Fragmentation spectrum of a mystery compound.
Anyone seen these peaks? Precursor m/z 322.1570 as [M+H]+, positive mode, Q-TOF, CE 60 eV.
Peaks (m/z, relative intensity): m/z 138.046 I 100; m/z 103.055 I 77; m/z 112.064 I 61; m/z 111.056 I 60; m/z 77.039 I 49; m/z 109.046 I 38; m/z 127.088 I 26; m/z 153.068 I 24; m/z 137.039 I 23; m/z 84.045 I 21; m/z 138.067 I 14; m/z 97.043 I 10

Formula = C16H20FN3O3
Smiles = COc1ccc(F)cc1C(C)NC(=O)c1c(C)nn(C)c1OC
